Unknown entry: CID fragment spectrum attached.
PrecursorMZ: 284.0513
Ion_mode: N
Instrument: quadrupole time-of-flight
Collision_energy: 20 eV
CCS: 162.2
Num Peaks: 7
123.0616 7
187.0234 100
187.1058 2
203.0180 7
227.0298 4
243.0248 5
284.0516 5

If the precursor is [M-H]-, then M = 284.0513 + 1.0073 = 285.0586 Da.
Of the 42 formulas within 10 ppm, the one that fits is C11H12FN3O3S (+0.8 ppm, RDBE 7).
Observed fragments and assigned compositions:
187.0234 C8H8FO2S-, loss of C3H3N3O
123.0616 C8H8F-, loss of C3H3N3O3S
Explained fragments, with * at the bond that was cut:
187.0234 *S(=O)(=O)c1cc(C)c(F)c(C)c1
123.0616 *c1cc(C)c(F)c(C)c1
Structure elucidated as Cc1cc(S(=O)(=O)Nc2nonc2C)cc(C)c1F; its formula is C11H12FN3O3S.
Caveat: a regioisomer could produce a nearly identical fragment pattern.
